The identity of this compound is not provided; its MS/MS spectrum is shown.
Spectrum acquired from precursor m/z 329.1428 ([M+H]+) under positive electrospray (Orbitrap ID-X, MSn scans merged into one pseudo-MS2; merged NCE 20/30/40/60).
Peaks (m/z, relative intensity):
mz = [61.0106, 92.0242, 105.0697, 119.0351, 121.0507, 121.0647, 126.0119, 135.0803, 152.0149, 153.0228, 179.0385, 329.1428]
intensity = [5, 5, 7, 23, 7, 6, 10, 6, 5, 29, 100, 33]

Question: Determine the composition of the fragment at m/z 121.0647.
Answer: C8H9O+
Question: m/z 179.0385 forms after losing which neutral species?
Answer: C10H14O
Question: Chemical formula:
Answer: C17H20N4OS
Question: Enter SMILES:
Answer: c1(OCCSc2ncnc3nc[nH]c23)cc(C)ccc1C(C)C
